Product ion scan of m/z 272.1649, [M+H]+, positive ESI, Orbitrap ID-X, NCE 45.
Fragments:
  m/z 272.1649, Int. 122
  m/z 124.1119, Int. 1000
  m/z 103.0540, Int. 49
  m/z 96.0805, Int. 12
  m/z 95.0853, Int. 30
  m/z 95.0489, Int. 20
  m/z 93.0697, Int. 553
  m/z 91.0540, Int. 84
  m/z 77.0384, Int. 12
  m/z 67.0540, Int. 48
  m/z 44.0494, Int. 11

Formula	C17H21NO2
Np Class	Alkaloids / Ornithine alkaloids
Smiles	C(=C)(C(=O)OC1CC2CCC(C1)N2C)c1ccccc1
Name	Atropamine (Apoatropin)
Main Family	Solanaceae
